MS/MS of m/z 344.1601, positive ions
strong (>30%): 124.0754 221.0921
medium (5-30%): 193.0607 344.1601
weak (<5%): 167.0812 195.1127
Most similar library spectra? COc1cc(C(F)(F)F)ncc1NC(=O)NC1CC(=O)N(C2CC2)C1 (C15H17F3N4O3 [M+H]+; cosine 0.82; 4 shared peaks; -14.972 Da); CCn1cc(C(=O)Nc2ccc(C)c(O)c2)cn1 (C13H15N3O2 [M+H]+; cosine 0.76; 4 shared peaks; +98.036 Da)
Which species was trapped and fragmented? [M+H]+
Formulas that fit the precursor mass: C18H21N3O4 (-1.1 ppm), C11H21N9O2S (-3.1 ppm), C13H24F3N3O2S (-3.8 ppm); 25 CHNOPSFCl formulas within 5 ppm
Elemental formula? C18H21N3O4
Which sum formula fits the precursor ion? C18H22N3O4+
What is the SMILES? CCOC(=O)c1cc(NC(=O)Nc2cccc(OC)c2)c(C)nc1C
Which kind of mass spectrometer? Orbitrap ID-X
CE: 30% (normalized)
